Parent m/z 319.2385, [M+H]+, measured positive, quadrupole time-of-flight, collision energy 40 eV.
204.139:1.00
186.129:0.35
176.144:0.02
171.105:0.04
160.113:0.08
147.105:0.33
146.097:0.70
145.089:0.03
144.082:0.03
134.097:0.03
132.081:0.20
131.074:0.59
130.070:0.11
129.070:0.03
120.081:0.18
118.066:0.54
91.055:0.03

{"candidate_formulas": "C12H30N8S (-0.6 ppm), C19H30N2O2 (+1.6 ppm), C18H35ClO2 (-4.2 ppm), C16H34N2O2S (-9.0 ppm), C17H29F3N2 (+9.2 ppm); 11 CHNOPSFCl formulas within 10 ppm", "formula": "C19H30N2O2", "precursor_ion": "C19H31N2O2+", "smiles": "CC1CN(c2ccccc2CNC2CCCC2CO)CC(C)O1"}
